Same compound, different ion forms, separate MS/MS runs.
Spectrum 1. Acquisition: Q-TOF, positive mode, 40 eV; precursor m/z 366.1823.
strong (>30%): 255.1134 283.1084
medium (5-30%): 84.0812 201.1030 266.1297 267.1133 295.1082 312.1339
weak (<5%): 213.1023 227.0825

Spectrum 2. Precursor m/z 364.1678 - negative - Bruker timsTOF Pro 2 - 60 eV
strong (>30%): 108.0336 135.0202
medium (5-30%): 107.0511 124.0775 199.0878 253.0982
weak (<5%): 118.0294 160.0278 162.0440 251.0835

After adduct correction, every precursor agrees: 365.1750 from 366.1823 as [M+H]+, 365.1751 from 364.1678 as [M-H]-.
Chemical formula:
C21H23N3O3
Q: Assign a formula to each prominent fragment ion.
from the [M+H]+ precursor, 295.1082 C17H15N2O3+; 283.1084 C16H15N2O3+; 266.1297 C16H16N3O+; 255.1134 C15H15N2O2+; 201.1030 C12H13N2O+
What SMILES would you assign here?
Cc1ccc(Oc2ccc(NC(=O)C3CC(=O)N(CC4CC4)C3)cn2)cc1
